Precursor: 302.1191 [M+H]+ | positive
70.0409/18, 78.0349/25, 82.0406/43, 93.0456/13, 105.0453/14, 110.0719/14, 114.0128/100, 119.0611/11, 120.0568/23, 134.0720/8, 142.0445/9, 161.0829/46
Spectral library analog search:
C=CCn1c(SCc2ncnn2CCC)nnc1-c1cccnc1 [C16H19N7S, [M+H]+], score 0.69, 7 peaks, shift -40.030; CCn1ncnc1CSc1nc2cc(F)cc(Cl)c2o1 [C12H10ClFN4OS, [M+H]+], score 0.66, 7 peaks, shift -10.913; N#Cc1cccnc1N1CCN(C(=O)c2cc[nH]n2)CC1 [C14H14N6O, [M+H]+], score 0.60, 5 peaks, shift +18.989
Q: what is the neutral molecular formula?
C13H15N7S
Deduced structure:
CCn1ncnc1CSc1nnc(-c2cccnc2)n1C
Which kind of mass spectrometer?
Bruker timsTOF Pro 2
Collision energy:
60 eV
CCS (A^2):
170.7
